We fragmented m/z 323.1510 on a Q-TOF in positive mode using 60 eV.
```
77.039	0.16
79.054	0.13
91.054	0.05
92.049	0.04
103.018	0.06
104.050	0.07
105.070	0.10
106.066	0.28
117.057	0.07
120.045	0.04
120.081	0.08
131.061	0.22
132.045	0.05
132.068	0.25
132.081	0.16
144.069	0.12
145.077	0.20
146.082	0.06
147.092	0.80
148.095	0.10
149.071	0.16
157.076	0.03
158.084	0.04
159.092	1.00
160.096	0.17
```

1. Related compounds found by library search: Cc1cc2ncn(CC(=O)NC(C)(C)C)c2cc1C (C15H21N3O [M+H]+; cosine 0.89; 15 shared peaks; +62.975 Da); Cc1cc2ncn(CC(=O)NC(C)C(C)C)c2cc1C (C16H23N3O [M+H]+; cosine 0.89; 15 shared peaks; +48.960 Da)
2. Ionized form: [M+H]+
3. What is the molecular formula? C18H18N4O2
4. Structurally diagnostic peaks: 77.039 = phenyl
5. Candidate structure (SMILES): Cc1cc2ncn(CC(=O)Nc3ccc(C(N)=O)cc3)c2cc1C
